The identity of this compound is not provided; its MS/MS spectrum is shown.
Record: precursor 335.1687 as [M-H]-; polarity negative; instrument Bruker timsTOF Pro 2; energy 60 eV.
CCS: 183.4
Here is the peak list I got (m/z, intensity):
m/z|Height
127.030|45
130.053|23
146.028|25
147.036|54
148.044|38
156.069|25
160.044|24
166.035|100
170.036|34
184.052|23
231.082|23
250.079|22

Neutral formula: C17H22F2N4O. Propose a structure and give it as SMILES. CCN1CCC(CNC(=O)c2cccc3[nH]c(C(F)F)nc23)CC1.
